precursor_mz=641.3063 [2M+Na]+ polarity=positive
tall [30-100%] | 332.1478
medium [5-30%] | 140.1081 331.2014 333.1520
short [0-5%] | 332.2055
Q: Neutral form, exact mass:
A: 309.1590
Q: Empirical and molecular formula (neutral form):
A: C17H19N5O
Q: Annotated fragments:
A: 332.1478 C17H19N5NaO+
Q: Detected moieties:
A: amide, benzene ring, pyrazole
Q: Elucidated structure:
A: CCCn1cc(NC(=O)c2cc(C)n(-c3ccccc3)n2)cn1
Q: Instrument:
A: Bruker timsTOF Pro 2
Q: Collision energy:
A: stepped 20/40/60 eV
Q: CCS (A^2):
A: 262.7
